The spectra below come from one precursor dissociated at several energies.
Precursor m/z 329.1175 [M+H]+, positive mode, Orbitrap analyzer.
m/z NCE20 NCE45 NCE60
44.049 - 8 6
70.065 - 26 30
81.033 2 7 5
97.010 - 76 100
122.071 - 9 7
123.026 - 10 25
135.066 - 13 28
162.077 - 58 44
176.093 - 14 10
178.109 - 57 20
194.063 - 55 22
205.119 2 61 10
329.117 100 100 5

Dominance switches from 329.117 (C15H17N6OS+) to 97.010 (C5H5S+) across the collision energy range.
FRAGMENTS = 205.119 C9H13N6+; 194.063 C10H12NOS+; 178.109 C8H12N5+; 176.093 C8H10N5+; 162.077 C7H8N5+; 97.010 C5H5S+; 70.065 C4H8N+
FORMULA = C15H16N6OS
SMILES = O=C(Cc1cccs1)N1CCN(c2cnn3cnnc3c2)CC1
NAME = 2-(THIOPHEN-2-YL)-1-(4-{[1,2,4]TRIAZOLO[4,3-B]PYRIDAZIN-7-YL}PIPERAZIN-1-YL)ETHAN-1-ONE
